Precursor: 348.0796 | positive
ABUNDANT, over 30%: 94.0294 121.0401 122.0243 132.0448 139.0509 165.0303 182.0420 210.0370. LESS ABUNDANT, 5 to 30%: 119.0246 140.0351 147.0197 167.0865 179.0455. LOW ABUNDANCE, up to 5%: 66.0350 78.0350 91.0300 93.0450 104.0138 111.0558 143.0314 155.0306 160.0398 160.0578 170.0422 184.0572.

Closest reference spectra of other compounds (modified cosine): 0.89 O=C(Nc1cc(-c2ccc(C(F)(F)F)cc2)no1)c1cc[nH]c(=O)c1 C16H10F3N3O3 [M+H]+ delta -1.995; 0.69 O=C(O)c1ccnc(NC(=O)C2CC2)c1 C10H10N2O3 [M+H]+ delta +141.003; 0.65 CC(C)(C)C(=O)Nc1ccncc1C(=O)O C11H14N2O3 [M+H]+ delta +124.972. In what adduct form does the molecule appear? [M+H]+. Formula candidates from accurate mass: C16H11F2N3O4 (+1.6 ppm), C9H18ClN3O9 (-2.4 ppm), C9H16F2N3O7P (+8.4 ppm); 103 CHNOPSFCl formulas within 10 ppm. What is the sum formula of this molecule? C16H11F2N3O4. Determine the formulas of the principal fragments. 210.0370 C10H6F2NO2+, 182.0420 C9H6F2NO+, 160.0398 C9H6NO2+, 132.0448 C8H6NO+, 121.0401 C6H5N2O+, 111.0558 C5H7N2O+. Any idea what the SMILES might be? O=C(Nc1cc(-c2ccc(OC(F)F)cc2)no1)c1cc[nH]c(=O)c1. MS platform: Bruker timsTOF Pro 2. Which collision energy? 40 eV. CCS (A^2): 186.6.
